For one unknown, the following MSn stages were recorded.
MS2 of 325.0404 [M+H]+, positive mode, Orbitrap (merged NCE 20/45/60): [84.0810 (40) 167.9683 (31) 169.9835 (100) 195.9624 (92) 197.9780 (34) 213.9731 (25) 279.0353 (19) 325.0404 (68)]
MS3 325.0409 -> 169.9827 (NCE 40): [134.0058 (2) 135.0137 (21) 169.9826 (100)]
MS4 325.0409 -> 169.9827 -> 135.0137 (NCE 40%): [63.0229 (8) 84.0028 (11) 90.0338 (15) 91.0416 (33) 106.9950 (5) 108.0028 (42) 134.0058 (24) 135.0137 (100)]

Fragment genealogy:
C14H14ClN2O3S+ -(C7H9NO3)-> C7H5ClNS+ -(Cl)-> C7H5NS+
1. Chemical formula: C14H13ClN2O3S
2. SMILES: O=C(O)C1CCCCN1C(=O)c1sc2ncccc2c1Cl
